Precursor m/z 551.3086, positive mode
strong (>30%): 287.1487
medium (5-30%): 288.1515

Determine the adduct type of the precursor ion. [2M+Na]+
From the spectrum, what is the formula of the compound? C13H20N4O2
double_bond_equivalents: 6
Instrument: Bruker timsTOF Pro 2
CE: 40 eV
Collision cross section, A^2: 245.7
